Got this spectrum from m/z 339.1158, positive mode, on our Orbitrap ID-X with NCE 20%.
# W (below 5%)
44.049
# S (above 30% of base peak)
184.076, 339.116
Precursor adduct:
[M+H]+
What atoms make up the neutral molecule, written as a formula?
C19H18N2O2S
Which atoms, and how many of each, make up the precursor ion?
C19H19N2O2S+
RDBE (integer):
12
Structure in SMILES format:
CN(Cc1cccnc1Oc1ccccc1)C(=O)Cc1cccs1
Name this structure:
N-METHYL-N-[(2-PHENOXYPYRIDIN-3-YL)METHYL]-2-(THIOPHEN-2-YL)ACETAMIDE
